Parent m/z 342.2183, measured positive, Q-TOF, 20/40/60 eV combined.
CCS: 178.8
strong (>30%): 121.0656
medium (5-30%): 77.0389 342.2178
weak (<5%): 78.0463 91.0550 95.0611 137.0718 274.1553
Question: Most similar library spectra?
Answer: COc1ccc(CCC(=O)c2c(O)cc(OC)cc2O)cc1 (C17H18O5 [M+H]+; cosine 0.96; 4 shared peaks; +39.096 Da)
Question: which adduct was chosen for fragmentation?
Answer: [M+H]+
Question: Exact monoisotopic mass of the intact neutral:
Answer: 341.2103
Question: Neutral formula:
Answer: C20H27N3O2
Question: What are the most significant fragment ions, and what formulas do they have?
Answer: 121.0656 C8H9O+; 95.0611 C5H7N2+; 91.0550 C7H7+; 78.0463 C6H6+; 77.0389 C6H5+
Question: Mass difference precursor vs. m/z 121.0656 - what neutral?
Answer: C12H19N3O
Question: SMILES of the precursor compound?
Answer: CC(C1CC1)N(Cc1ccc(OC)cc1)C(=O)CCc1cnn(C)c1
Question: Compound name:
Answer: N-(1-cyclopropylethyl)-N-[(4-methoxyphenyl)methyl]-3-(1-methyl-1H-pyrazol-4-yl)propanamide
